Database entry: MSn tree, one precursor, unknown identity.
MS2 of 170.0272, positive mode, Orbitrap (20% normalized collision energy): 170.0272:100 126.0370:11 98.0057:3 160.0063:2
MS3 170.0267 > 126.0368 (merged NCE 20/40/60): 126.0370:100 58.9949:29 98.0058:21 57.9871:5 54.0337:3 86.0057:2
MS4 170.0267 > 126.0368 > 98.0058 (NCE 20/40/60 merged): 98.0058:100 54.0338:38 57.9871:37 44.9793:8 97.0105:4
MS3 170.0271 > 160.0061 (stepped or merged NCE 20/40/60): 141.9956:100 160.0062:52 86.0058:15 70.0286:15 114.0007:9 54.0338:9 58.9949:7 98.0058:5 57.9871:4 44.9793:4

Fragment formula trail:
C7H8NO2S+ -(CO2)-> C6H8NS+ -(C2H4)-> C4H4NS+
Question: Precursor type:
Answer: [M+H]+
Question: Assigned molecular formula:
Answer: C7H7NO2S
Question: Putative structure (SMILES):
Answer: O=C(O)c1cnc(C2CC2)s1
